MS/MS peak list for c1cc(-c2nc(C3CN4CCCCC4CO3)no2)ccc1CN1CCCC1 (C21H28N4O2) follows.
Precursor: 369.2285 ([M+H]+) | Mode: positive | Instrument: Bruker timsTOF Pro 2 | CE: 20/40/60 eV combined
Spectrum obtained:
82.0661  34 C5H8N+
90.0470  84 C7H6+
106.0655  118 C7H8N+
110.0971  207 C7H12N+
112.1129  38 C7H14N+
118.0420  160 C6H4N3+
131.0606  51 C8H7N2+
138.0923  24 C8H12NO+
139.0991  52
140.1075  192 C8H14NO+
159.0562  116 C9H7N2O+
165.1034  75
185.0718  121 C11H9N2O+
188.1079  46
230.1296  129 C13H16N3O+
369.2295  1000 C21H29N4O2+
Collision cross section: 209.1
